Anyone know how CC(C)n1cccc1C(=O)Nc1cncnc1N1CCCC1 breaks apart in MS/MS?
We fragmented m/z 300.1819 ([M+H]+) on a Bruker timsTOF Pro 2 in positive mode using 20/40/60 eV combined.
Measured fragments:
s (above 30% of base peak): 191.094 [C9H11N4O+]; 300.184 [C16H22N5O+]
m (5-30%): 94.030 [C5H4NO+]; 136.077 [C8H10NO+]; 137.046 [C5H5N4O+]; 149.046 [C6H5N4O+]
w (below 5%): 122.037 [C5H4N3O+]; 165.114 [C8H13N4+]
CCS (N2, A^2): 176.3
